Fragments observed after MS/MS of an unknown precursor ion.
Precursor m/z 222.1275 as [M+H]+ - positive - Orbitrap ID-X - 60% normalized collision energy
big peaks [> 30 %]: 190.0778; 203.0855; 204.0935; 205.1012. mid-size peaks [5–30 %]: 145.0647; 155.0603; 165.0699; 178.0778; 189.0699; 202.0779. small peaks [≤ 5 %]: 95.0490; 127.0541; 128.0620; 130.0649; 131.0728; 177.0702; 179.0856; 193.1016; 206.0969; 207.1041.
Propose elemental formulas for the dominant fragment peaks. 205.1012 C16H13+, 204.0935 C16H12+, 190.0778 C15H10+. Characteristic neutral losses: H3N (ammonia) to 205.1012. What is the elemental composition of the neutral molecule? C16H15N. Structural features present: secondary amine, benzene ring. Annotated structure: c12ccccc1C1(C)NC(C2)c2ccccc21.
